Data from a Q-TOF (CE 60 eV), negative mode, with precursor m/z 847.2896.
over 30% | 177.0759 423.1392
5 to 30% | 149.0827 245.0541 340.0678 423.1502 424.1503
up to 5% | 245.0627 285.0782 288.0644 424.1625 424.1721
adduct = [2M-H]-
formula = C21H21FN6OS
fragments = 149.0827 C7H9N4-
groups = amide, benzene ring, piperidine, thiophene, pyrazole, aryl fluoride
smiles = Cc1nn(Cc2ccc(F)cc2)c2sc(C(=O)N3CCCCC3c3nc[nH]n3)cc12
